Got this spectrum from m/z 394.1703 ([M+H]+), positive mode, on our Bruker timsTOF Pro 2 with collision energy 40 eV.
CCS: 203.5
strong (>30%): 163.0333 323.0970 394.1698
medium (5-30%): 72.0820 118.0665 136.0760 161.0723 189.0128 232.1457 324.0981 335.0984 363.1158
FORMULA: C21H23N5OS
SMILES: c1cc(-c2ncc(C(=O)Nc3cccc(N4CCN(CC)CC4)c3)s2)ccn1
